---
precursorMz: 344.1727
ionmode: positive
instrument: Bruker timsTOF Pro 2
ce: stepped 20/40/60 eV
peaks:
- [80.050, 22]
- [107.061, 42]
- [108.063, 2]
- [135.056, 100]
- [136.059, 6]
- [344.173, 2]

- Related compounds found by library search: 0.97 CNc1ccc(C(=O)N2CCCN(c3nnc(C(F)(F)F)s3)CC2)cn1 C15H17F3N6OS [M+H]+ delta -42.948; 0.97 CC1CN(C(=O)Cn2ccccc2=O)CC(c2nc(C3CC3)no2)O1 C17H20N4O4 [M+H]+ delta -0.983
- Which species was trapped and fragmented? [M+H]+
- Deduce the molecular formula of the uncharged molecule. C17H21N5O3
- Which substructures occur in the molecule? amide, morpholine, pyrazole
- Proposed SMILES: CC1OCCN(C(=O)c2c[nH]nc2C2CC2)C1c1nc(C2CC2)no1
- What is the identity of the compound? (2R,3S)-3-(3-cyclopropyl-1,2,4-oxadiazol-5-yl)-4-(3-cyclopropyl-1H-pyrazole-4-carbonyl)-2-methylmorpholine
